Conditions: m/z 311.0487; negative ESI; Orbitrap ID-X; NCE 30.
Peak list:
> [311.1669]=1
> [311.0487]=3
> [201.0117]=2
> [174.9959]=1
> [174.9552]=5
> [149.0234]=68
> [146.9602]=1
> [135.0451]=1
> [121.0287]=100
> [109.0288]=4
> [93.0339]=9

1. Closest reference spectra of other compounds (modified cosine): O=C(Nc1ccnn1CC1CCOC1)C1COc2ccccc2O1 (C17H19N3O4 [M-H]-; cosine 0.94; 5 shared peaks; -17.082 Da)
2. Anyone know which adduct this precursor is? [M-H]-
3. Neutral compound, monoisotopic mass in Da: 312.0569
4. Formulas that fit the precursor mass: C17H5FN6 (0.0 ppm), C14H14FO5P (-1.0 ppm), C10H14ClF5O3 (+2.6 ppm), C16H12N2O3S (-2.8 ppm), C14H11F3N2OS (+5.0 ppm); 40 CHNOPSFCl formulas within 5 ppm
5. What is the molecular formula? C16H12N2O3S
6. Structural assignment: c12cc(NC(=O)C3COc4ccccc4O3)ccc1ncs2
